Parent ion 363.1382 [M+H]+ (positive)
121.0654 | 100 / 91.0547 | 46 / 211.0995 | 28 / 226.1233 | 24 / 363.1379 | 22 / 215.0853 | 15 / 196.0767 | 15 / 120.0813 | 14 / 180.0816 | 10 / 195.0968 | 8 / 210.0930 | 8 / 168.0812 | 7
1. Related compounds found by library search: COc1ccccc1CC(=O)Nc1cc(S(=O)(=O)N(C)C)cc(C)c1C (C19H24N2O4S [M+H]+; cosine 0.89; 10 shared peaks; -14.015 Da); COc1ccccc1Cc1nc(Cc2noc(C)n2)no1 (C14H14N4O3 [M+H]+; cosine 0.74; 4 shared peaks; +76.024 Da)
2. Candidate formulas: C18H22N2O4S (+2.5 ppm), C19H23FN2S2 (+6.2 ppm), C18H25ClF2OS (+7.3 ppm), C10H21ClF2N6O4 (+7.8 ppm), C23H22O2S (-8.6 ppm); 105 CHNOPSFCl formulas within 10 ppm
3. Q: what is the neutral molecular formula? C18H22N2O4S
4. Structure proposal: COc1ccccc1CC(=O)Nc1cc(S(=O)(=O)N(C)C)ccc1C
5. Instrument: Bruker timsTOF Pro 2
6. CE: 20/40/60 eV combined
7. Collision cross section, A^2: 188.2
